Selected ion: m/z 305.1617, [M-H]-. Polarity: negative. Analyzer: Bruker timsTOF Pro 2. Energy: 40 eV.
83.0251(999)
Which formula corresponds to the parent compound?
C15H22N4O3
Assign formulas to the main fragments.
83.0251 C3H3N2O-
Double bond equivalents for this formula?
7
Canonical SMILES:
Cc1nc(CNC(=O)C2CN(C(=O)C3CCCCC3)C2)no1
